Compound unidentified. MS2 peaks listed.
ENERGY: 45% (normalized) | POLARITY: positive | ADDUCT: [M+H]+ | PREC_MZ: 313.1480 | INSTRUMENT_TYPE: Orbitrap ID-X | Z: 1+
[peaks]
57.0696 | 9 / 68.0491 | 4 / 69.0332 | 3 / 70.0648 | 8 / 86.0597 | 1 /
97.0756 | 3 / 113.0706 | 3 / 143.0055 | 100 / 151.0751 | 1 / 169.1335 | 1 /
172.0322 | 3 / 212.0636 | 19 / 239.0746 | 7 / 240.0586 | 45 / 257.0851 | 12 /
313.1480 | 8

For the [M+H]+ case the neutral comes to 313.1480 - 1.0073 = 312.1407 Da.
formula_candidates=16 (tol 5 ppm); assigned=C16H22ClFN2O; error=+0.8 ppm; rdbe=6
Candidate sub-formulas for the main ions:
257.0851 C12H15ClFN2O+, loss of butene (C4H8)
240.0586 C12H12ClFNO+, loss of C4H11N
212.0636 C11H12ClFN+, loss of C5H11NO
143.0055 C7H5ClF+, loss of C9H18N2O
57.0696 C4H9+, loss of C12H14ClFN2O; butyl cation
Parts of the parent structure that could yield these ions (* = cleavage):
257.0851 *NC(=O)C1CCN(Cc2c(F)cccc2Cl)C1
240.0586 *C(=O)C1CCN(Cc2c(F)cccc2Cl)C1
212.0636 *C1CCN(Cc2c(F)cccc2Cl)C1
143.0055 *Cc1c(F)cccc1Cl
Confirmed: CC(C)(C)NC(=O)C1CCN(Cc2c(F)cccc2Cl)C1 (C16H22ClFN2O).
